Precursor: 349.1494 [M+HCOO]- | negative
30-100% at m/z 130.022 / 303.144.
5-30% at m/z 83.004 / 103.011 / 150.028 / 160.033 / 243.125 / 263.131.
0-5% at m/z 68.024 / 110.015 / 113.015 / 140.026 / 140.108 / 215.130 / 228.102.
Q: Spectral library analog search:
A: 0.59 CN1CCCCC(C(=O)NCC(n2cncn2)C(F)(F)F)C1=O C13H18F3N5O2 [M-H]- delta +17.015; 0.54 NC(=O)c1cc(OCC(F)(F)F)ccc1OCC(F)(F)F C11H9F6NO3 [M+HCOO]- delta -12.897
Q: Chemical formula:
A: C13H19F3N4O
Q: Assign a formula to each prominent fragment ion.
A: 303.144 C13H18F3N4O-, 263.131 C13H16FN4O-, 243.125 C13H15N4O-, 150.028 C4H3F3N3-, 130.022 C4H2F2N3-
Q: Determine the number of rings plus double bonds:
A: 5
Q: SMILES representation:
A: CC1(C)C(C(=O)NCC(n2cncn2)C(F)(F)F)C1(C)C
Q: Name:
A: 2,2,3,3-tetramethyl-N-[3,3,3-trifluoro-2-(1H-1,2,4-triazol-1-yl)propyl]cyclopropane-1-carboxamide
Q: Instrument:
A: Bruker timsTOF Pro 2
Q: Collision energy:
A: 20/40/60 eV combined
Q: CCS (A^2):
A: 173.7
